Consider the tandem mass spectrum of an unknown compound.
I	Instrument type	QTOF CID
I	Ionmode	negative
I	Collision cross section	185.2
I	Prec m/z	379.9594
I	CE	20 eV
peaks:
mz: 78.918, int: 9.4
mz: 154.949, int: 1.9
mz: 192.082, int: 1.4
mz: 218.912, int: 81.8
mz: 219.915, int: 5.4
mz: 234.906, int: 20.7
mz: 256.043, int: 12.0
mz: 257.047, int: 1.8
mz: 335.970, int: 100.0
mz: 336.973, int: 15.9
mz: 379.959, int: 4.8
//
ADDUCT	[M-H]-
FORMULA	C15H12BrNO4S
SMILES	O=C(O)c1cccc2c1N(S(=O)(=O)c1ccc(Br)cc1)CC2
